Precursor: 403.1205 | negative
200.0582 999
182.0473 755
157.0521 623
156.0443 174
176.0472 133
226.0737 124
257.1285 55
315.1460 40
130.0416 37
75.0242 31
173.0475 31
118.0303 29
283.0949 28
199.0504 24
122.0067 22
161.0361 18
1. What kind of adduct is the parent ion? [M-H]-
2. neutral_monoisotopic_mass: 404.1267
3. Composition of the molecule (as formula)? C17H20N6O4S
4. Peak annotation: 257.1285 C15H17N2O2-, 226.0737 C11H8N5O-, 200.0582 C9H6N5O-, 182.0473 C9H4N5-, 157.0521 C8H5N4-
5. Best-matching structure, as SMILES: CC(C)(C)N1CC(NC(=O)c2ccc3c(c2)S(=O)(=O)Nc2ncnn2-3)CC1=O
6. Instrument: Bruker timsTOF Pro 2
7. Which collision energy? 60 eV
8. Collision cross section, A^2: 202.3
